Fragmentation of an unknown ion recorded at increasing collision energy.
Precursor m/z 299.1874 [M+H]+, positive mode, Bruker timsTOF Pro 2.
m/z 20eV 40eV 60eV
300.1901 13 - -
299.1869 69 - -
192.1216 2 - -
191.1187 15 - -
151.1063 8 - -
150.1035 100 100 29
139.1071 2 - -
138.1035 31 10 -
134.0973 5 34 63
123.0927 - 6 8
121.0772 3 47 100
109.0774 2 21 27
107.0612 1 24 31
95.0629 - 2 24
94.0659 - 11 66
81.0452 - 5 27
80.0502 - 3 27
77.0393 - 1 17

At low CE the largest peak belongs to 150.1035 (C8H12N3+); by high CE, 121.0772 (C7H9N2+) is largest.
fragments	191.1187 C11H15N2O+, 150.1035 C8H12N3+, 138.1035 C7H12N3+, 134.0973 C9H12N+, 121.0772 C7H9N2+, 109.0774 C6H9N2+, 107.0612 C6H7N2+, 95.0629 C5H7N2+
formula	C17H22N4O
smiles	Cc1ccc(NC(=O)CN2Cc3c[nH]nc3C(C)C2)cc1C
